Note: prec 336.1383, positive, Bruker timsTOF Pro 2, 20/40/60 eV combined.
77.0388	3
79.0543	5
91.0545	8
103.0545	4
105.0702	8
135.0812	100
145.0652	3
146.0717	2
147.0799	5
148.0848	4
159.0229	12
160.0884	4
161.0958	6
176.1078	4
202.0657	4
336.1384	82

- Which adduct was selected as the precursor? [M+H]+
- Neutral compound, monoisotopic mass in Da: 335.1304
- Molecular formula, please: C16H21N3O3S
- Precursor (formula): C16H22N3O3S+
- Double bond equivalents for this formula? 8
- SMILES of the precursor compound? COc1ccc2c(c1)N(S(=O)(=O)c1cn(C)c(C)n1)CCCC2
- Name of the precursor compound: 1-[(1,2-dimethyl-1H-imidazol-4-yl)sulfonyl]-8-methoxy-2,3,4,5-tetrahydro-1H-1-benzazepine
